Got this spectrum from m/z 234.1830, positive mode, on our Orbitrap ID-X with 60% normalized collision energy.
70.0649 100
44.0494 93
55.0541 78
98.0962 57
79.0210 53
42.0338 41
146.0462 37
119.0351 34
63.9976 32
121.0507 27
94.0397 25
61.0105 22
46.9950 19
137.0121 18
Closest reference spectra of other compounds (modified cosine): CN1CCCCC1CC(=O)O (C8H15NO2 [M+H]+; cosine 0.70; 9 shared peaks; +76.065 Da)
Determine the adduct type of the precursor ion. [M+Na]+
Exact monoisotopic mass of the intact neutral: 211.1936
Which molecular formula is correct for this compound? C13H25NO
Compute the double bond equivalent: 2
Annotated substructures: amide
Q: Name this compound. Ethyl menthane carboxamide
Elucidated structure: CCNC(=O)C1CC(C)CCC1C(C)C
